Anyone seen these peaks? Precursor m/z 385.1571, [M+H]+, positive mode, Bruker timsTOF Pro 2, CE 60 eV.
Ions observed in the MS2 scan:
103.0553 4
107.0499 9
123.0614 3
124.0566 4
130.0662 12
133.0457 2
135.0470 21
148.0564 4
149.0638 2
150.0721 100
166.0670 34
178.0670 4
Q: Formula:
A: C21H21FN2O4
Q: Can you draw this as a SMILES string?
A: CN(Cc1ccc(C(=O)O)cc1)C(=O)CCN1C(=O)CCc2cc(F)ccc21
Q: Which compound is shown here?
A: 4-{[3-(6-fluoro-2-oxo-1,2,3,4-tetrahydroquinolin-1-yl)-N-methylpropanamido]methyl}benzoic acid
